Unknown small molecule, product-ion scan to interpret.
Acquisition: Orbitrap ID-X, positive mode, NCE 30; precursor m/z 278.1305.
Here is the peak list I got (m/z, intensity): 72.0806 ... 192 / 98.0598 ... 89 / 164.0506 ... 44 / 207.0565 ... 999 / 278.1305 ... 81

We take [M+H]+, so the intact neutral weighs 278.1305 - 1.0073 = 277.1232 Da.
Within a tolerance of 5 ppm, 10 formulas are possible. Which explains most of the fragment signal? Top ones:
C15H20NO2P +0.2 ppm, 97%
C7H16FN9S -0.4 ppm, 90%
C16H20ClNO -0.4 ppm, 97%
C14H16FN3O2 +2.1 ppm, 100%
m/z 164.0506 cannot arise from C15H20NO2P, but from C14H16FN3O2 it is readily C9H7FNO+.
Looks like C14H16FN3O2 is the answer: fragments fit, +2.1 ppm, RDBE 8.
Peak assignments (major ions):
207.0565 C10H8FN2O2+, loss of pyrrolidine (C4H9N)
164.0506 C9H7FNO+, loss of C5H10N2O
98.0598 C5H8NO+, loss of C9H9FN2O
72.0806 C4H10N+, loss of C10H7FN2O2
Matched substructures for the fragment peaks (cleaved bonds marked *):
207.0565 *C(=O)Nc1ccc2c(c1F)CCNC2=O
164.0506 *c1ccc2c(c1F)CCNC2=O
98.0598 *C(=O)N1CCCC1
72.0806 *N1CCCC1
Identity: N-(5-fluoro-1-oxo-1,2,3,4-tetrahydroisoquinolin-6-yl)pyrrolidine-1-carboxamide, C14H16FN3O2, structure O=C1NCCc2c1ccc(NC(=O)N1CCCC1)c2F.
